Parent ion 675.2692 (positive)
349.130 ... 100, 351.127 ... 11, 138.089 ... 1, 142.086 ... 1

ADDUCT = [2M+Na]+
NEUTRAL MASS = 326.1397
FORMULA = C16H23ClN2O3
RDBE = 6
GROUPS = alcohol; methoxy; urea; benzene ring; piperidine; aryl chloride
SMILES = C1C(CO)CCCN1C(=O)NCC(OC)c1cccc(Cl)c1
INSTRUMENT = Bruker timsTOF Pro 2
COLLISION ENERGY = 60 eV
CCS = 248.0
